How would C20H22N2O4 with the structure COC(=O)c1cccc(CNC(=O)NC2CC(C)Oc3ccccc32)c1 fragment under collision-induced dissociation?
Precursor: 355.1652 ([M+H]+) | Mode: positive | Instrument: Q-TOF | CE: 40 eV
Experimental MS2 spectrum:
- major (over 30%): 91.0553 / 147.0812
- moderate (5 to 30%): 119.0862 / 129.0706 / 149.0611 / 177.0667
- minor (up to 5%): 107.0499 / 160.0400
